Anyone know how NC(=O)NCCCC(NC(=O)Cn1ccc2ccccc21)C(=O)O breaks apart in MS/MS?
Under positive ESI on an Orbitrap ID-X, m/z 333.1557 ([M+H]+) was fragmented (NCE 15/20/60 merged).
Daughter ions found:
<mz>70.0649 127.0865 130.0648 270.1237 272.1393 316.1293</mz>
<int>4 2 100 10 2 61</int>
